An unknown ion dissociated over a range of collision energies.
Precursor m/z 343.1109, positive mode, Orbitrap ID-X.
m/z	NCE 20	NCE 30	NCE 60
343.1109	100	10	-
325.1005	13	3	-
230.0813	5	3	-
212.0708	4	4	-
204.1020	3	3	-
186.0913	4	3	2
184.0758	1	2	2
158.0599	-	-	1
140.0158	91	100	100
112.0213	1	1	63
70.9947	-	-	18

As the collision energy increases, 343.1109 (C18H19N2O3S+) gives way to 140.0158 (C6H6NOS+) as the dominant ion.
Q: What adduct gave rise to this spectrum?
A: [M+H]+
Q: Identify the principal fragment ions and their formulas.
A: 325.1005 C18H17N2O2S+, 140.0158 C6H6NOS+, 112.0213 C5H6NS+
Q: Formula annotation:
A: C18H18N2O3S
Q: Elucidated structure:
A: C(=O)(c1sc(C)nc1C)N1CCCC2(C1)OC(=O)c1ccccc12
